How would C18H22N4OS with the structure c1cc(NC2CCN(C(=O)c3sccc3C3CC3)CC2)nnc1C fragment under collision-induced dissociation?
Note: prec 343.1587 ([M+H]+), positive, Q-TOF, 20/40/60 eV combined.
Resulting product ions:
mz	I	Ion
77.039	51
79.055	104
110.072	34	C5H8N3+
123.027	990	C7H7S+
151.022	550	C8H7OS+
219.125	119	C11H15N4O+
260.085	24
343.159	1000	C18H23N4OS+
